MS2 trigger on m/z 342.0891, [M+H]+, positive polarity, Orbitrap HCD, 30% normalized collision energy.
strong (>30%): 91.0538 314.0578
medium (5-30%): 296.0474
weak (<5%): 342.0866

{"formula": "C19H16ClNO3", "fragments": "314.0578 C17H13ClNO3+; 296.0474 C17H11ClNO2+; 91.0538 C7H7+", "diagnostic_ions": "91.0538 = benzyl/tropylium", "smiles": "CCOC(=O)c1cnc2cc(Cl)ccc2c1OCc1ccccc1"}
